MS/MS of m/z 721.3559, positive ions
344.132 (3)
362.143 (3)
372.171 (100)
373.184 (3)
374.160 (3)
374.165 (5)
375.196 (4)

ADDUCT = [2M+Na]+
FORMULA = C18H27N3O2S
FRAGMENTS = 372.171 C18H27N3NaO2S+
RDBE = 7
INSTRUMENT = Bruker timsTOF Pro 2
COLLISION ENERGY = 40 eV
CCS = 263.3
